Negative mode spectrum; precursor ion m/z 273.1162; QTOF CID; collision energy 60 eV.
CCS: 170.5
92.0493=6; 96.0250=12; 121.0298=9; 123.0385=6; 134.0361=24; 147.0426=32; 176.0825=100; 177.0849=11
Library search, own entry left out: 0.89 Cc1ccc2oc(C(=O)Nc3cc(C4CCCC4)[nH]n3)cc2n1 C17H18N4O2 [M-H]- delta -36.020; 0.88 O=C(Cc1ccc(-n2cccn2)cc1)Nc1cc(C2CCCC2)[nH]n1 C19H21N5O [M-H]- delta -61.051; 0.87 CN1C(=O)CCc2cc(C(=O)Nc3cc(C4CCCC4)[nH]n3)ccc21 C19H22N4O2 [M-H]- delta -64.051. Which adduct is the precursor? [M-H]-. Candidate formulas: C13H22O4S (-1.5 ppm), C14H15FN4O (+1.8 ppm), C11H16F2N4O2 (-2.4 ppm), C11H21F3O2S (+7.4 ppm); 21 CHNOPSFCl formulas within 10 ppm. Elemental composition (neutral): C14H15FN4O. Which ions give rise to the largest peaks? 176.0825 C9H10N3O-, 147.0426 C7H5N3O-, 134.0361 C6H4N3O-. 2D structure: c1(C2CCCC2)cc(NC(=O)c2ncccc2F)n[nH]1.
